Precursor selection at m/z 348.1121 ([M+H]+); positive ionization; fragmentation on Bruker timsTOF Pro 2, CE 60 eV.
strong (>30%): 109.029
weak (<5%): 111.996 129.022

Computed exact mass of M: 347.1037. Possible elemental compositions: C17H18ClN3O3 (+3.3 ppm), C12H19Cl2N7O (+5.8 ppm), C14H19ClF5NO (-7.8 ppm); 83 CHNOPSFCl formulas within 10 ppm. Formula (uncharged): C17H18ClN3O3. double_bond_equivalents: 10. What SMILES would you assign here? Cc1ccc(C(=O)N2CCC(C(=O)Nc3ccc(Cl)cn3)CC2)o1.
